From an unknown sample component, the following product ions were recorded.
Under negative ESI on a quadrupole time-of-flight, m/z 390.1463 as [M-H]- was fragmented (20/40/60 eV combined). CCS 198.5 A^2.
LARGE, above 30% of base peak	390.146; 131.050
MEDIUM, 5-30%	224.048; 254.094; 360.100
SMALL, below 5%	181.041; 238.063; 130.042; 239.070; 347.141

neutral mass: 391.1532
precursor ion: C22H20N3O4-
formula: C22H21N3O4
groups: amide; methoxy; benzene ring; pyrazole
smiles: COc1cccc(Cn2nccc2NC(=O)C2=Cc3ccccc3OC2)c1OC
